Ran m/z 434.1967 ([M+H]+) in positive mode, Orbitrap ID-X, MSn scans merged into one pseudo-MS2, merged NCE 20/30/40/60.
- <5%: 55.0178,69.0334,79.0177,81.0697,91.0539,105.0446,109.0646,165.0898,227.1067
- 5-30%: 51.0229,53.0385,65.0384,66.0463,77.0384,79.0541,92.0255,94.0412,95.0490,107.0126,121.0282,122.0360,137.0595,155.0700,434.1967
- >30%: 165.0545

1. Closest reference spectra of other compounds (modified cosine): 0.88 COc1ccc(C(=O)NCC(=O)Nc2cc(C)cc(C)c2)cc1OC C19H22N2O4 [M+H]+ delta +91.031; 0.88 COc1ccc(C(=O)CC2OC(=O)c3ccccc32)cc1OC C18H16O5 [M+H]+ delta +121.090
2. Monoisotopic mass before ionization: 433.1889
3. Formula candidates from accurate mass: C15H32FN3O8S (0.0 ppm), C16H31ClF3N5OS (+1.0 ppm), C26H27NO5 (+1.2 ppm), C13H33Cl2N9OS (-2.7 ppm), C17H32ClF3N3O2P (+5.0 ppm); 68 CHNOPSFCl formulas within 5 ppm
4. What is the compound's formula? C26H27NO5
5. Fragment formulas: 165.0545 C9H9O3+; 137.0595 C8H9O2+; 122.0360 C7H6O2+; 95.0490 C6H7O+; 94.0412 C6H6O+; 92.0255 C6H4O+; 79.0541 C6H7+; 77.0384 C6H5+
6. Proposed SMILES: COc1ccc(C(=O)N2CCc3cc(OC)c(OC)cc3C2c2ccccc2)cc1OC
